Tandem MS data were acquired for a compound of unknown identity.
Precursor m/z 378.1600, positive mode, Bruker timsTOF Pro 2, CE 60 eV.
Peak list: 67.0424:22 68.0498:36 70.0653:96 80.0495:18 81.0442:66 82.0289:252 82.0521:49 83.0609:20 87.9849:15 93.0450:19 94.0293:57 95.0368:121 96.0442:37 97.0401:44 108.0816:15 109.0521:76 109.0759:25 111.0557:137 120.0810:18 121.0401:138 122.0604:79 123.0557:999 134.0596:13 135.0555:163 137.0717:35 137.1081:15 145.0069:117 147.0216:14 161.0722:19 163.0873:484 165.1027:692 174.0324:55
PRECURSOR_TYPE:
[M+H]+
Predicted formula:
C17H23N5O3S
Compound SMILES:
Cn1cnc(S(=O)(=O)N2CCC(Oc3cccnc3N3CCCC3)C2)c1
